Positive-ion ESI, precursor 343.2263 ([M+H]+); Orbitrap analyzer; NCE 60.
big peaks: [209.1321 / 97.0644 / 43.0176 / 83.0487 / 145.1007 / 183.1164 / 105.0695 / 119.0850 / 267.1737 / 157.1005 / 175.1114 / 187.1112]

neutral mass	342.2195
precursor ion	C22H31O3+
fragments	209.1321 C16H17+, 97.0644 C6H9O+, 43.0176 C2H3O+
formula	C22H30O3
class	Lipids and lipid-like molecules > Steroids and steroid derivatives > Pregnane steroids
name	megestrol
smiles	C1CC2(C)C(=CC1=O)C(C)=CC1C2CCC2(C)C1CCC2(O)C(C)=O
